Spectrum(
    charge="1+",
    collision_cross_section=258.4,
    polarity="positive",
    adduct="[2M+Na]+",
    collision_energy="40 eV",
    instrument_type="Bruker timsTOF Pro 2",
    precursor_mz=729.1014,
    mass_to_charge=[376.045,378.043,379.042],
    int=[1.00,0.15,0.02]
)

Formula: C16H16FNO3S2
